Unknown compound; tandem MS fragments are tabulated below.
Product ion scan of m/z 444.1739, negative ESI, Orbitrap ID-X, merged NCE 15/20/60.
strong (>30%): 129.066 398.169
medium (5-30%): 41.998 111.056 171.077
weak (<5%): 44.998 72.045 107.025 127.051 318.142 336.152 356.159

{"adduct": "[M+HCOO]-", "formula": "C19H24F3N3O3", "smiles": "CC(=O)N1CC(O)CC1C(=O)NC1CN(CC(F)(F)F)CC1c1ccccc1"}
